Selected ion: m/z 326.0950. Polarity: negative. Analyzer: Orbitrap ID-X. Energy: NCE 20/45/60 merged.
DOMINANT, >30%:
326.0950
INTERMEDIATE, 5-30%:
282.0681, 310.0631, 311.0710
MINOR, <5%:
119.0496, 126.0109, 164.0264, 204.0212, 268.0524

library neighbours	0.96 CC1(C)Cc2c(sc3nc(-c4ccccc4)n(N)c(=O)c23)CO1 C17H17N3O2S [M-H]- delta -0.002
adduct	[M-H]-
formula	C19H18ClNO2
neutral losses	CH3 (a methyl radical) to 311.0710
smiles	COc1ccc(C2CC(=O)C=C(Nc3ccc(Cl)cc3)C2)cc1
